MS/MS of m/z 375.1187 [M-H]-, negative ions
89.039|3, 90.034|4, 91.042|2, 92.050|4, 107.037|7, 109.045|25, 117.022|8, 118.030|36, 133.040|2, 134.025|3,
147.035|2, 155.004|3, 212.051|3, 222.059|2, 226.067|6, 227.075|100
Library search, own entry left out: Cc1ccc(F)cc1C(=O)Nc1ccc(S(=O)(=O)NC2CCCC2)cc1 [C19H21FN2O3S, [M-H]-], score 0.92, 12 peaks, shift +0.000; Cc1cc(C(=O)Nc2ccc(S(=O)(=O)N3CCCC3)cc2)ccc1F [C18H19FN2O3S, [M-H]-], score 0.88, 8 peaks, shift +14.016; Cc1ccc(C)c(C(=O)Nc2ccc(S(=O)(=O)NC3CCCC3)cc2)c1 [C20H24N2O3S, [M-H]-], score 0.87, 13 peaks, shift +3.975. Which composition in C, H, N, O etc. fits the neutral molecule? C19H21FN2O3S. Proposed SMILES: Cc1cc(F)ccc1C(=O)Nc1ccc(S(=O)(=O)NC2CCCC2)cc1. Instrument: Bruker timsTOF Pro 2. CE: 60 eV. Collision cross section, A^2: 193.9.
